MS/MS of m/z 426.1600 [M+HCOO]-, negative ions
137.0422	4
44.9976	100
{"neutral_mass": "381.1623", "candidate_formulas": "C20H23N5OS (-1.4 ppm), C22H24ClN3O (+2.6 ppm), C17H24FN5O2S (-4.4 ppm); 39 CHNOPSFCl formulas within 5 ppm", "formula": "C20H23N5OS", "smiles": "O=C(NC1CCN(c2nnc3ccccn23)CC1)c1cc2c(s1)CCCC2", "name": "N-(1-{[1,2,4]TRIAZOLO[4,3-A]PYRIDIN-3-YL}PIPERIDIN-4-YL)-4,5,6,7-TETRAHYDRO-1-BENZOTHIOPHENE-2-CARBOXAMIDE", "instrument": "Orbitrap ID-X", "collision_energy": "NCE 60%"}
